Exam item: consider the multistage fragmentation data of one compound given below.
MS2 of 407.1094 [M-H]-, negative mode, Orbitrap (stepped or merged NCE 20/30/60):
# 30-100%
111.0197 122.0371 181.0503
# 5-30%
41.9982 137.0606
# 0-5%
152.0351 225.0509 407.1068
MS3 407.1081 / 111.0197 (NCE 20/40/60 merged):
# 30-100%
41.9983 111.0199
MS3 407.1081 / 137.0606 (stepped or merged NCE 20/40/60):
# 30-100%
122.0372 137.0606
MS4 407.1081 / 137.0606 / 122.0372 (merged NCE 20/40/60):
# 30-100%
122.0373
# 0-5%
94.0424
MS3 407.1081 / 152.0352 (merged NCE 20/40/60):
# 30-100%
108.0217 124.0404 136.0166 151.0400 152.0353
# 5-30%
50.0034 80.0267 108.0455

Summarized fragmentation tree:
C18H19N2O9-, minus C14H16O7 gives C4H3N2O2-
C18H19N2O9-, minus C10H10N2O7 gives C8H9O2-, minus CH3 gives C7H6O2-
C18H19N2O9-, minus C11H13NO6 gives C7H6NO3-
1. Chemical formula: C18H20N2O9
2. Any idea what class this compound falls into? Pyrimidine nucleosides
3. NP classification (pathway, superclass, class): Carbohydrates; Nucleosides
4. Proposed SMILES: COc1cc(O)cc(C)c1C(=O)OC1C(O)C(CO)OC1n1ccc(=O)[nH]c1=O
5. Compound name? Kipukasin H
6. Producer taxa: Aspergillus versicolor
